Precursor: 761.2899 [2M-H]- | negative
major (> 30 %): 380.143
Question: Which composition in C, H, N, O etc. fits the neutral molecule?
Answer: C21H20FN3O3
Question: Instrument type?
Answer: Bruker timsTOF Pro 2
Question: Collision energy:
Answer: 20 eV
Question: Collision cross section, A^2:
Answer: 270.0
